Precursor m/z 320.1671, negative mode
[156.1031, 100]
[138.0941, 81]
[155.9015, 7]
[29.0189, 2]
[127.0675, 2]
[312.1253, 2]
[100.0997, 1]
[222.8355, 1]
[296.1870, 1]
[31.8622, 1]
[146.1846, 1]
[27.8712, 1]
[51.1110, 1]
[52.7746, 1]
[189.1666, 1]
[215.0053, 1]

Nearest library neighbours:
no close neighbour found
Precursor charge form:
[M-H]-
Top-ranked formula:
C18H24FNO3
Predicted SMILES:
CC(CC(=O)N1CCCCC1CCC(=O)O)c1cccc(F)c1
Which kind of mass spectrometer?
Bruker timsTOF Pro 2
CE:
40 eV
CCS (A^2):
187.2
